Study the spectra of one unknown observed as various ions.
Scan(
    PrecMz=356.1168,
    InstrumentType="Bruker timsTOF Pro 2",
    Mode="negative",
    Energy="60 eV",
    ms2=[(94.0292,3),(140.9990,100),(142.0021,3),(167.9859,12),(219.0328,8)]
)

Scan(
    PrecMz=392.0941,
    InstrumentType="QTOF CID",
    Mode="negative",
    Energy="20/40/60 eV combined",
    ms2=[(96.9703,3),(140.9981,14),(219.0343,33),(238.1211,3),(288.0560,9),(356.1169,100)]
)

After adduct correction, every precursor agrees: 357.1241 from 356.1168 as [M-H]-, 357.1247 from 392.0941 as [M+Cl]-.
Neutral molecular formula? C19H20ClN3O2. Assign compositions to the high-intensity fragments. from the [M-H]- precursor, 219.0328 C11H8ClN2O-, 167.9859 C7H3ClNO2-, 94.0292 C5H4NO-. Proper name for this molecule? 2-amino-N-[3-chloro-4-(pyridin-4-yloxy)phenyl]spiro[3.3]heptane-2-carboxamide. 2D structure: NC1(C(=O)Nc2ccc(Oc3ccncc3)c(Cl)c2)CC2(CCC2)C1.
